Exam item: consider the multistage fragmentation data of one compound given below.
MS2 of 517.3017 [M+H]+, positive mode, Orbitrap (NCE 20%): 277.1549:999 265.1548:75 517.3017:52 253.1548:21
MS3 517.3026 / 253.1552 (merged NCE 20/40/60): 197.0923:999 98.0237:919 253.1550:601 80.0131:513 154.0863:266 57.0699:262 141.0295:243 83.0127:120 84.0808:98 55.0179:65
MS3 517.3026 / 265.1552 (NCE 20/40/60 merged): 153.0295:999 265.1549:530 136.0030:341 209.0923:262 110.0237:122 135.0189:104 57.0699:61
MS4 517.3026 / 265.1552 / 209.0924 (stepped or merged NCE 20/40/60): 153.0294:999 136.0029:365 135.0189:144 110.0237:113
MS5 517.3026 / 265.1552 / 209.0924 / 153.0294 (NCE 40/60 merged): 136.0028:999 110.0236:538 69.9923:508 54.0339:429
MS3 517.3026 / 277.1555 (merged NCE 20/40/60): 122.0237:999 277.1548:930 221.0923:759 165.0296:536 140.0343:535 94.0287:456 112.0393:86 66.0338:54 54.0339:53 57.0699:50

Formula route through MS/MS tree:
C27H41N4O6+, minus C14H20N2O3 gives C13H21N2O3+
C27H41N4O6+, minus C13H20N2O3 gives C14H21N2O3+, minus C4H8 gives C10H13N2O3+, minus C4H8 gives C6H5N2O3+
C27H41N4O6+, minus C12H20N2O3 gives C15H21N2O3+
Question: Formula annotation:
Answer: C27H40N4O6
Question: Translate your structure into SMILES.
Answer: CCCCN1C(=O)C(=CC=CC2C(=O)N(CCCC)C(=O)N(CCCC)C2=O)C(=O)N(CCCC)C1=O
Question: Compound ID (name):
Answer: DiBAC4(3)
